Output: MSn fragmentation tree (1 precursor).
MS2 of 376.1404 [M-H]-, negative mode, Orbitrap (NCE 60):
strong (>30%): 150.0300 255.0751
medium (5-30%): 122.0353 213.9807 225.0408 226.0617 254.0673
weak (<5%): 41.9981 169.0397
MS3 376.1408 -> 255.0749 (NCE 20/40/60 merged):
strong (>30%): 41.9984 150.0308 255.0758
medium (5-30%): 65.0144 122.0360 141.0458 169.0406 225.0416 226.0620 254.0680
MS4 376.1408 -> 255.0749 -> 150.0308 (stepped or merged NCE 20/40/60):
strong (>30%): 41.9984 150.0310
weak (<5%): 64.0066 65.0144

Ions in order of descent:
C20H18N5O3- -(C8H9O)-> C12H9N5O2- -(C6H5N2)-> C6H4N3O2-
Q: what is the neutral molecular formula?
C20H19N5O3
Elucidated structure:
COc1ccc(Cn2c(=O)n(C)c(=O)c3c(Nc4ccccc4)[nH]nc32)cc1
